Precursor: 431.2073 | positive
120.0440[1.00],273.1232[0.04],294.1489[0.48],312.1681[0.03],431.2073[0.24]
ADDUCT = [M+H]+
CANDIDATE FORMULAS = C25H26N4O3 (-1.1 ppm), C19H40Cl2N2S2 (-2.3 ppm), C12H25F3N10O4 (-2.8 ppm), C18H37ClFN2O2PS (+3.3 ppm); 67 CHNOPSFCl formulas within 5 ppm
FORMULA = C25H26N4O3
SMILES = CCCCCOc1ccc(C2Nc3ccccc3C(=O)N2NC(=O)c2ccncc2)cc1
INSTRUMENT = Orbitrap ID-X
COLLISION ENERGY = NCE 20
